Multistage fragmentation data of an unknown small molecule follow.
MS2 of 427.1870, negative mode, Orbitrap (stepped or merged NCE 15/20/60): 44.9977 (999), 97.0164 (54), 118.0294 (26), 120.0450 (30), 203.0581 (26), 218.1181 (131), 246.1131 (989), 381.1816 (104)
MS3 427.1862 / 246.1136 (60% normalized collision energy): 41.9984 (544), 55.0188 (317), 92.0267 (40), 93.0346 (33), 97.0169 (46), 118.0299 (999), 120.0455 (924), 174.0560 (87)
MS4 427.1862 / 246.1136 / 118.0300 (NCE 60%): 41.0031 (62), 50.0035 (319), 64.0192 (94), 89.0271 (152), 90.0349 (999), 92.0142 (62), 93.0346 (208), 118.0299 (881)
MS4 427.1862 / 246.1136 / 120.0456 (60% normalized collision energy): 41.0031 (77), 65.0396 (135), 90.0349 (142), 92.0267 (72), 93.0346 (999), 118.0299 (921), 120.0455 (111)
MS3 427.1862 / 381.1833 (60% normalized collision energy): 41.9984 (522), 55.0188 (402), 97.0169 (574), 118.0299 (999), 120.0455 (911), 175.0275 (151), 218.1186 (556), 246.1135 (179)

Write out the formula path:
C23H27N2O6-, minus C9H11NO3 gives C14H16NO3-, minus C7H12O2 gives C7H4NO-
C23H27N2O6-, minus C9H11NO3 gives C14H16NO3-, minus C7H10O2 gives C7H6NO-
C23H27N2O6-, minus CH2O2 gives C22H25N2O4-
{"adduct": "[M+HCOO]-", "formula": "C22H26N2O4", "smiles": "CCCOc1ccc(CNC(=O)C2CC(=O)N(c3ccc(OC)cc3)C2)cc1"}
